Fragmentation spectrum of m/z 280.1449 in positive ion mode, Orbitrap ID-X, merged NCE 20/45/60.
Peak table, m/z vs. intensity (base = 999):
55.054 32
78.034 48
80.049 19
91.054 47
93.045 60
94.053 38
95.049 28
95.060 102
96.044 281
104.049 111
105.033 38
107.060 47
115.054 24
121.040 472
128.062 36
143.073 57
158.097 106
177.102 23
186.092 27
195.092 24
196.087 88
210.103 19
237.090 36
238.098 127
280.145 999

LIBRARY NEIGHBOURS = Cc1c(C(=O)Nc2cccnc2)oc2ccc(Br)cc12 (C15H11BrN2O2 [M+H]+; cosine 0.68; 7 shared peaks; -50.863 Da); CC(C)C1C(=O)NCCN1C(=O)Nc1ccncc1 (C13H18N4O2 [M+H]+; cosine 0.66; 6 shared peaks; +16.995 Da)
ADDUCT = [M+H]+
FORMULA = C17H17N3O
FRAGMENTS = 238.098 C14H12N3O+, 121.040 C6H5N2O+, 95.060 C5H7N2+, 93.045 C5H5N2+, 78.034 C5H4N+
NEUTRAL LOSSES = C3H6 (propene) to 238.098
SMILES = c1cccnc1-n1[nH]c(-c2ccccc2)c(CCC)c1=O
